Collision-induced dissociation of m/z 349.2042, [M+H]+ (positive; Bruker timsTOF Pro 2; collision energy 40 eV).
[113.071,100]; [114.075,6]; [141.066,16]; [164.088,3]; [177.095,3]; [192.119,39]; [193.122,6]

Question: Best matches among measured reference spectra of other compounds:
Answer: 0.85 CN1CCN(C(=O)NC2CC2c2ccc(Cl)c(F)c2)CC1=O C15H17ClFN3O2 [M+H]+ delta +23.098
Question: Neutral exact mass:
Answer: 348.1962
Question: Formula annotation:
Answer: C18H25FN4O2
Question: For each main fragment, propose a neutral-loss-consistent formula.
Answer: 192.119 C12H15FN+; 141.066 C6H9N2O2+; 113.071 C5H9N2O+
Question: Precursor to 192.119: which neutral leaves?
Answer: C6H11N3O2
Question: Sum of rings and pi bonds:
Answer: 8
Question: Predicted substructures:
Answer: amide; aniline nitrogen; urea; benzene ring; piperidine; aryl fluoride
Question: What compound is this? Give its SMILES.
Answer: Cc1cc(F)ccc1N1CCCC(NC(=O)CN2CCCNC2=O)C1
Question: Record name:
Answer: N-[1-(4-fluoro-2-methylphenyl)piperidin-3-yl]-2-(2-oxo-1,3-diazinan-1-yl)acetamide
